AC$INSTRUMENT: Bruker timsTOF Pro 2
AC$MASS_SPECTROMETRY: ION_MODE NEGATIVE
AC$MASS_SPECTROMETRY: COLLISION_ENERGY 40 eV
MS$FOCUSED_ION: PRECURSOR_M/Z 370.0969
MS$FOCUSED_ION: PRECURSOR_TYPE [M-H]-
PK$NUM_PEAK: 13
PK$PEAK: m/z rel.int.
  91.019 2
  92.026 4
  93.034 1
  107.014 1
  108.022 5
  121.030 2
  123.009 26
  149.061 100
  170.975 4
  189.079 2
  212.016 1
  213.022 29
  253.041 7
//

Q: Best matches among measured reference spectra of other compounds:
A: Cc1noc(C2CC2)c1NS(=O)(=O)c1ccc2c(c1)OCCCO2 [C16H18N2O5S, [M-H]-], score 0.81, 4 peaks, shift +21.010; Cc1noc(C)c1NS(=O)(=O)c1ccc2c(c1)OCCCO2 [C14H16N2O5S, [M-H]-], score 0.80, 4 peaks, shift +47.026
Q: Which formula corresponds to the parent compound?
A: C16H21NO7S
Q: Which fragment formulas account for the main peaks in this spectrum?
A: 213.022 C9H9O4S-; 170.975 C6H3O4S-; 149.061 C9H9O2-; 123.009 C6H3O3-; 108.022 C6H4O2-
Q: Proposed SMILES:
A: C1CN(S(=O)(=O)c2cccc3c2OCCCO3)C(COC)(C(=O)O)C1
Q: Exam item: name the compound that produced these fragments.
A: 1-(3,4-dihydro-2H-1,5-benzodioxepine-6-sulfonyl)-2-(methoxymethyl)pyrrolidine-2-carboxylic acid
